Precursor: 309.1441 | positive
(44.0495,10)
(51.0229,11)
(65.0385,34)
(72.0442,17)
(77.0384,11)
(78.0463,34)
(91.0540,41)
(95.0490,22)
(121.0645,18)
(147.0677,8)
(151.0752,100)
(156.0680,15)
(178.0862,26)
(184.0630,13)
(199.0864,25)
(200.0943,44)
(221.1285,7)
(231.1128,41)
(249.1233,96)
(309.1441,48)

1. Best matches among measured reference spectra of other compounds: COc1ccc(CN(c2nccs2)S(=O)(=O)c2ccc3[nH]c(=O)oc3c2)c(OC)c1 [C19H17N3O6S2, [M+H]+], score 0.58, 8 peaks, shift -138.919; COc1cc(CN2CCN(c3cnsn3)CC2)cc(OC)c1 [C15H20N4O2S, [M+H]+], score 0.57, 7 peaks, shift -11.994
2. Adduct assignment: [M+H]+
3. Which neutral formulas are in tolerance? C15H20N2O5 (-1.3 ppm), C9H21N6O4P (+2.1 ppm), C16H24N2S2 (-4.1 ppm); 14 CHNOPSFCl formulas within 5 ppm
4. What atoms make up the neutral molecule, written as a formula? C15H20N2O5
5. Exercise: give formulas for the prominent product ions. 249.1233 C13H17N2O3+, 231.1128 C13H15N2O2+, 200.0943 C12H12N2O+, 199.0864 C12H11N2O+, 178.0862 C10H12NO2+, 151.0752 C9H11O2+, 91.0540 C7H7+, 78.0463 C6H6+
6. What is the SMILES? COc1cc(CN2CCNC(=O)C2CC(=O)O)cc(OC)c1
7. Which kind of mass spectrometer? Orbitrap ID-X, MSn scans merged into one pseudo-MS2
8. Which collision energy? merged NCE 15/20/30/40/60
